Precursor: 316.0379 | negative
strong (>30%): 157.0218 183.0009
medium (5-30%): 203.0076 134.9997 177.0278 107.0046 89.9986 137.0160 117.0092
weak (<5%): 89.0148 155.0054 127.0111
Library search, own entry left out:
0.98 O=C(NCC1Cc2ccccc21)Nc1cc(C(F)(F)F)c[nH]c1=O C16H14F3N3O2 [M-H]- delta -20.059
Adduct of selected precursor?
[M-H]-
Monoisotopic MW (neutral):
317.0446
Write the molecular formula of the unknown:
C12H10F3N3O2S
What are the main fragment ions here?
203.0076 C7H2F3N2O2-, 183.0009 C7HF2N2O2-, 157.0218 C6H3F2N2O-
Output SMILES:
C(NC(=O)Nc1cc(C(F)(F)F)c[nH]c1=O)c1ccsc1
Which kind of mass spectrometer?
Bruker timsTOF Pro 2
Collision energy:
60 eV
CCS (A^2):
242.1
